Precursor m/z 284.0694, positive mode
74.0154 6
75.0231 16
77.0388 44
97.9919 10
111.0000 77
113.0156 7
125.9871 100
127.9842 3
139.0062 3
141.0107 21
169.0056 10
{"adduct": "[M+H]+", "formula": "C13H14ClNO4", "diagnostic_ions": "77.0388 = phenyl", "rdbe": "7", "name": "1-(4-chloro-3-methoxybenzoyl)pyrrolidine-3-carboxylic acid", "smiles": "COc1cc(C(=O)N2CCC(C(=O)O)C2)ccc1Cl", "instrument": "Bruker timsTOF Pro 2", "collision_energy": "60 eV", "ccs": "163.6"}
